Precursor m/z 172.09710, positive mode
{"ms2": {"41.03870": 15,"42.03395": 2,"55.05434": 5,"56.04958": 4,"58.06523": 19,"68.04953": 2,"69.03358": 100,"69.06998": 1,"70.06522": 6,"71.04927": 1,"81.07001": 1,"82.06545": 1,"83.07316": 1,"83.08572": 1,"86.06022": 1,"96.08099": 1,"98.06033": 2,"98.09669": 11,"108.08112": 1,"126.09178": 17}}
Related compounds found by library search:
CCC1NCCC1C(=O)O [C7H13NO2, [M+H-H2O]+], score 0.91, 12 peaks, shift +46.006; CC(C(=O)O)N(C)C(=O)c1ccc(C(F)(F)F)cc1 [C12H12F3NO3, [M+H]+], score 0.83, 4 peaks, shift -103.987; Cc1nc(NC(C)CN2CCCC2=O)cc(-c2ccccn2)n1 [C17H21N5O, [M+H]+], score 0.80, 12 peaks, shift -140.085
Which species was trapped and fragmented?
[M+H]+
Calculate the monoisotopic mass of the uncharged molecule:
171.0895
Which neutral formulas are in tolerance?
C8H13NO3 (+1.6 ppm)
Anyone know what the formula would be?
C8H13NO3
Substructure-indicative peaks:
70.06522 = pyrrolinium (proline/pyrrolidine immonium)
Putative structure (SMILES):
CCC(C(=O)O)N1CCCC1=O
Proper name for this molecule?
2-(2-oxopyrrolidin-1-yl)butanoic Acid
Instrument:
Orbitrap ID-X
Energy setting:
NCE 60
